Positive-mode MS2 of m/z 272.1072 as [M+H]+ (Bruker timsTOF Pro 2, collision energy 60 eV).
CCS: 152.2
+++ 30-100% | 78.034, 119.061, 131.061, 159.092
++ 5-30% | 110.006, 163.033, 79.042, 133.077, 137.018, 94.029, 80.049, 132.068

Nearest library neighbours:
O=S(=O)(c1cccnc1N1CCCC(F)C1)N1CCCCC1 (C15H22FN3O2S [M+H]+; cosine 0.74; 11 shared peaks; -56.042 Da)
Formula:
C11H17N3O3S
Which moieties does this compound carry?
alcohol, sulfonamide, pyridine, piperidine
Which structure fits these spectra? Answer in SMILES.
NS(=O)(=O)c1cccnc1N1CCCC(CO)C1
